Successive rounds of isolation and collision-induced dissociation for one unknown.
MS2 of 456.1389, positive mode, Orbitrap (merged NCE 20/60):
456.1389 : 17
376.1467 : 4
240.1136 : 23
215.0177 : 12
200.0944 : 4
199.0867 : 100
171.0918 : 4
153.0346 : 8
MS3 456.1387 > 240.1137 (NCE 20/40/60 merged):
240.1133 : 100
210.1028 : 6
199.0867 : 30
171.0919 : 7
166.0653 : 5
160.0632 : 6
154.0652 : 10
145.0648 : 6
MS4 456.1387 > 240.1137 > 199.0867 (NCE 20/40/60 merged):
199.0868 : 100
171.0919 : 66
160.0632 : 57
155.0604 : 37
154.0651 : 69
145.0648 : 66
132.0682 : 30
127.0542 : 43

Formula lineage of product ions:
C23H23FN3O4S+ -(C9H9FO3S)-> C14H14N3O+ -(C2H3N)-> C12H11N2O+
Give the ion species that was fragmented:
[M+H]+
Formula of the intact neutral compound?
C23H22FN3O4S
Top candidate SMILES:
Cc1c(C(=O)N2CCOc3ccc(-c4ccc(N)nc4)cc3C2)ccc(S(C)(=O)=O)c1F
